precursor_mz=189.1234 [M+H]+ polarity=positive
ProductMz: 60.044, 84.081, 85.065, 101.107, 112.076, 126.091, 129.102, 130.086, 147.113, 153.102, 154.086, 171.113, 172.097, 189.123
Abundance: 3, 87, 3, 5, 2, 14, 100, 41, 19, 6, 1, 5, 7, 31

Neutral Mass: 188.1161
Formula: C8H16N2O3
Precursor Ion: C8H17N2O3+
Fragments: 172.097 C8H14NO3+, 153.102 C8H13N2O+, 147.113 C6H15N2O2+, 130.086 C6H12NO2+, 129.102 C6H13N2O+, 126.091 C7H12NO+, 101.107 C5H13N2+, 84.081 C5H10N+
Groups: carboxylic acid, amide, primary amine
Smiles: CC(=O)NC(CCCCN)C(=O)O
Instrument: Orbitrap ID-X
Collision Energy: NCE 20
